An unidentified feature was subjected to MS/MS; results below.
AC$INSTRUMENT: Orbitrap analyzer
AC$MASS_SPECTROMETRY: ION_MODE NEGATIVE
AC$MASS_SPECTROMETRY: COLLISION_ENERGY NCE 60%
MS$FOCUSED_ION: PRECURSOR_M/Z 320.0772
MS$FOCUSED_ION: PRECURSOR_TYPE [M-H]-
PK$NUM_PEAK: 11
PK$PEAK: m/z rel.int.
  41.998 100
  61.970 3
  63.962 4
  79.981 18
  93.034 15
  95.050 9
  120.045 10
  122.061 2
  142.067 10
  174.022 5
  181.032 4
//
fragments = 93.034 C6H5O-; 79.981 H2NO2S-; 41.998 CNO-
formula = C13H17F2NO4S
rdbe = 5
groups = amide; sulfonamide; furan
smiles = c1(C)cc(S(=O)(=O)NC(=O)C2CCCC(F)(F)C2)c(C)o1
